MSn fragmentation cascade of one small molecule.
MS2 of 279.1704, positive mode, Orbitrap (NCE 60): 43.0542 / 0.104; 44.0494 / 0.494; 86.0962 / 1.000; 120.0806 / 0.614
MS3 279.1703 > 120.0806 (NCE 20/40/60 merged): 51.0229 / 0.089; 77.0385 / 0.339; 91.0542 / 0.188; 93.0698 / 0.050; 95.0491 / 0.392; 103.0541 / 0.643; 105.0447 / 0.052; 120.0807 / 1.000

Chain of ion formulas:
C15H23N2O3+ -(C7H13NO3)-> C8H10N+
Adduct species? [M+H]+. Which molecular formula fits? C15H22N2O3. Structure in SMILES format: CC(C)CC(N)C(=O)NC(Cc1ccccc1)C(=O)O. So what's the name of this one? H-leu-phe-oh.
